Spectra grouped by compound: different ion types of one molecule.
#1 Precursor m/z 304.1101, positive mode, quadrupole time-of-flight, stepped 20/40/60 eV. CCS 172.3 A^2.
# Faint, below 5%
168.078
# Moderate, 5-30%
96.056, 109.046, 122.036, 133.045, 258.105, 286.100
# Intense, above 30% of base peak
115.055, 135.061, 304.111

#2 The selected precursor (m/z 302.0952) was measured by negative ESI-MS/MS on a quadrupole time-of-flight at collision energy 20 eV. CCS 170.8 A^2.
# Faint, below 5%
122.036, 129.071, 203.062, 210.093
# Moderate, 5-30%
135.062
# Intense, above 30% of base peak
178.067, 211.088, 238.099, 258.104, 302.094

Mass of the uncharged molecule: 303.1028 from 304.1101 as [M+H]+; 303.1025 from 302.0952 as [M-H]-.
Q: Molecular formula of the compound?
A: C15H14FN3O3
Q: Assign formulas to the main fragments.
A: from the [M-H]- precursor, 258.104 C14H13FN3O-; 238.099 C14H12N3O-; 211.088 C13H11N2O-; 178.067 C10H9FNO-; 135.062 C9H8F-
Q: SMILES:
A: c1c(F)cccc1C1(C(=O)Nc2ccn(CC(=O)O)n2)CC1
